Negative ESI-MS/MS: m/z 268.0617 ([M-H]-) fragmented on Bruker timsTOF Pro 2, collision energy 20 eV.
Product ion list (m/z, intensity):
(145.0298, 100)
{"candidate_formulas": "C15H11NO4 (+0.6 ppm), C12H12FNO5 (-3.6 ppm), C13H8FN5O (-8.6 ppm); 28 CHNOPSFCl formulas within 10 ppm", "formula": "C15H11NO4", "precursor_ion": "C15H10NO4-", "smiles": "O=C(NCc1ccco1)c1cc(=O)c2ccccc2o1", "name": "N-[(furan-2-yl)methyl]-4-oxo-4H-chromene-2-carboxamide"}
